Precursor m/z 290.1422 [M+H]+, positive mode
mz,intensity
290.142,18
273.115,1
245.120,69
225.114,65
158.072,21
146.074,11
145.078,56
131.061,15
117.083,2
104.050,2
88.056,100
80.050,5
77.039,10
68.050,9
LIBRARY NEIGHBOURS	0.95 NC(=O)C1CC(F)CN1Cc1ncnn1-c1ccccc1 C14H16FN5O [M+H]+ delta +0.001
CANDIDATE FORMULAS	C11H17F2N5O2 (-0.4 ppm), C13H23NO4S (+0.5 ppm), C13H21ClFN3O (-2.7 ppm), C14H16FN5O (+3.6 ppm), C9H22F2N3O3P (-6.1 ppm); 20 CHNOPSFCl formulas within 10 ppm
FORMULA	C14H16FN5O
FRAGMENTS	245.120 C13H14FN4+; 145.078 C6H10FN2O+; 88.056 C4H7FN+; 68.050 C4H6N+
NEUTRAL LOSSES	CH3NO (formamide (or NH3 + CO)) to 245.120
SMILES	NC(=O)C1CC(F)CN1Cc1nncn1-c1ccccc1
INSTRUMENT	Bruker timsTOF Pro 2
COLLISION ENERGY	stepped 20/40/60 eV
CCS	164.3
